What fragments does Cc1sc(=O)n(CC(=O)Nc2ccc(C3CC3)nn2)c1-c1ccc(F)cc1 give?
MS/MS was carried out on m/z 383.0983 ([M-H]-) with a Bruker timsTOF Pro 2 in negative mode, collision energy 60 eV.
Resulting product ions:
{"MZ": [134.042,134.071,145.065,158.041,158.044,160.057,160.062,208.021], "I": [24,18,16,42,28,100,19,14]}
CCS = 193.5
